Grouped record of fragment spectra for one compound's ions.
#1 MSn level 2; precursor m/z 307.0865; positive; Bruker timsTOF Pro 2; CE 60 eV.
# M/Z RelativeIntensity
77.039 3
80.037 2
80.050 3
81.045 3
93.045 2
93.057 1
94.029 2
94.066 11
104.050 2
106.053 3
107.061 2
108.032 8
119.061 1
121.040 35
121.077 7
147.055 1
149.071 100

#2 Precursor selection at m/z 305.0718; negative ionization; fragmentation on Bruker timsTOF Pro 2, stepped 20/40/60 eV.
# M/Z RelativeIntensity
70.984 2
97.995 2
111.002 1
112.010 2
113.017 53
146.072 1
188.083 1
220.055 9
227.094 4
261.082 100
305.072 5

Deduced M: 306.0792 from 307.0865 as [M+H]+; 306.0791 from 305.0718 as [M-H]-.
Question: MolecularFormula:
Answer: C13H14N4O3S
Question: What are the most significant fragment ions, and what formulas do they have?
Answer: from the [M+H]+ precursor, 149.071 C8H9N2O+; 121.077 C7H9N2+; 121.040 C6H5N2O+; 108.032 C5H4N2O+; 81.045 C4H5N2+
Question: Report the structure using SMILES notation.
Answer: O=C(O)c1csc(CNC(=O)c2cnn3c2CCCC3)n1
Question: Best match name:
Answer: 2-[({4H,5H,6H,7H-pyrazolo[1,5-a]pyridin-3-yl}formamido)methyl]-1,3-thiazole-4-carboxylic acid
